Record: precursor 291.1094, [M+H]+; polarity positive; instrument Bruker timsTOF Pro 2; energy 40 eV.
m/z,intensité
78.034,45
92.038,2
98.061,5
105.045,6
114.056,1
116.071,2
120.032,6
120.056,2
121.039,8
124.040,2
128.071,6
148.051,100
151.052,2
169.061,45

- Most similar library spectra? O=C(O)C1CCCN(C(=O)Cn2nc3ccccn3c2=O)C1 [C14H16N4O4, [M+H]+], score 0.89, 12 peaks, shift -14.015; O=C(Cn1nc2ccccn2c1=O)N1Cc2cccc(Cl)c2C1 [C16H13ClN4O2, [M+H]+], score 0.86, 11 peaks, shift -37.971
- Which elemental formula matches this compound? C13H14N4O4
- Peak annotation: 148.051 C7H6N3O+, 128.071 C6H10NO2+, 78.034 C5H4N+
- Present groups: carboxylic acid; amide; pyridine; pyrrolidine
- Elucidated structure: O=C(O)C1CCN(C(=O)Cn2nc3ccccn3c2=O)C1
